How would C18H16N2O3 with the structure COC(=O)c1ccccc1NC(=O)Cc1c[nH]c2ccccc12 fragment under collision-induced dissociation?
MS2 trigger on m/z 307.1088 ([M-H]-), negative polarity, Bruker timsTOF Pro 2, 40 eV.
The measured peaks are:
#mass/charge,relative abundance,annotation
90.036,0.04,C6H4N-
91.043,0.20,C6H5N-
92.051,0.64,C6H6N-
102.035,0.13,C7H4N-
118.031,0.13,C7H4NO-
120.046,0.40,C7H6NO-
128.051,0.25,C9H6N-
130.067,0.41,C9H8N-
132.045,0.15,C8H6NO-
135.033,0.55,C7H5NO2-
150.056,1.00,C8H8NO2-
154.054,0.13,C10H6N2-
155.037,0.04,C10H5NO-
231.094,0.10,C16H11N2-
232.065,0.13,
233.073,0.04,
247.088,0.17,C16H11N2O-
275.084,0.13,C17H11N2O2-
Collision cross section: 168.2
